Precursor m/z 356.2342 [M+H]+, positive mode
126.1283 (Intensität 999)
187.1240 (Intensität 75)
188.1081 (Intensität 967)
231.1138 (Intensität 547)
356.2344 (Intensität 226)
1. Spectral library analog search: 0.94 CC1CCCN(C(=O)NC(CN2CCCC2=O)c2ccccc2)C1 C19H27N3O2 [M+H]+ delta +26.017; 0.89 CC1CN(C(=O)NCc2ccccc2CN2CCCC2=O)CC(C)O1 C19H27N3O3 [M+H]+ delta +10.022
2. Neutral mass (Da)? 355.2260
3. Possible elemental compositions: C13H31ClFN7O (+1.9 ppm), C21H29N3O2 (+2.7 ppm), C13H34ClN7S (-4.4 ppm), C10H29N9O5 (-6.3 ppm), C16H29F4N3O (+6.3 ppm); 30 CHNOPSFCl formulas within 10 ppm
4. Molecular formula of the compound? C21H29N3O2
5. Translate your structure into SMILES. c1cccc(C(CN2CCCC2=O)NC(=O)N2CCC3(CCC3)CC2)c1
6. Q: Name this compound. N-[2-(2-oxopyrrolidin-1-yl)-1-phenylethyl]-7-azaspiro[3.5]nonane-7-carboxamide
7. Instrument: Bruker timsTOF Pro 2
8. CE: 20 eV
9. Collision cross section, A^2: 191.8
